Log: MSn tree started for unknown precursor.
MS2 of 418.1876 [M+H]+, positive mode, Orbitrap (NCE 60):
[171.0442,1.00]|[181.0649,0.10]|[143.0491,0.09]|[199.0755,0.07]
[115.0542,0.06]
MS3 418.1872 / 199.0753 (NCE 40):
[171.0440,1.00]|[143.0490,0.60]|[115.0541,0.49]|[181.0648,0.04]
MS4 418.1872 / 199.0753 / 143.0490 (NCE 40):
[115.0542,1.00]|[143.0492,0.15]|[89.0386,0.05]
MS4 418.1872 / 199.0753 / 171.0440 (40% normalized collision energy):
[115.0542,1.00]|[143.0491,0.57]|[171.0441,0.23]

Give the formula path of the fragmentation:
C23H24N5O3+, minus C10H13N5O gives C13H11O2+, minus C3H4O gives C10H7O+
C23H24N5O3+, minus C10H13N5O gives C13H11O2+, minus C2H4 gives C11H7O2+
Formula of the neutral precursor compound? C23H23N5O3. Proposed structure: CCOc1ccc2ccccc2c1C(=O)Nc1cc(C)nn1-c1nc(=O)cc(CC)[nH]1.
